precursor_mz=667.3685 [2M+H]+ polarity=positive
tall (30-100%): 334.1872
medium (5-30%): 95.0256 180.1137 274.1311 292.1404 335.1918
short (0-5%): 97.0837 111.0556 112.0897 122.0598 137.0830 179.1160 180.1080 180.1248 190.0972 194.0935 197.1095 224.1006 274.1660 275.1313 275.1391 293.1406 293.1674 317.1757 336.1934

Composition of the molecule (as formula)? C16H23N5O3
Molecular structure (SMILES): n1c(C)noc1CC1(O)CCCN(C(=O)c2ccnn2C(C)C)C1
Putative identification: 3-[(3-methyl-1,2,4-oxadiazol-5-yl)methyl]-1-[1-(propan-2-yl)-1H-pyrazole-5-carbonyl]piperidin-3-ol
MS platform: Bruker timsTOF Pro 2
Collision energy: 20/40/60 eV combined
Collision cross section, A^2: 259.1
